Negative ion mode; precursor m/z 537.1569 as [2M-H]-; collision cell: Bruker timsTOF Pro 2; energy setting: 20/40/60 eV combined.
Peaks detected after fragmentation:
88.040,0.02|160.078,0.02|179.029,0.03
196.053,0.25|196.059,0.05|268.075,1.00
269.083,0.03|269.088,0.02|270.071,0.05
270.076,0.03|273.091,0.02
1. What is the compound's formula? C13H16ClNO3
2. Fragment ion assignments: 268.075 C13H15ClNO3-, 196.053 C10H11ClNO-
3. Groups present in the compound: carboxylic acid; amide; benzene ring; aryl chloride
4. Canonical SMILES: CC(Cc1cccc(Cl)c1)C(=O)NCCC(=O)O
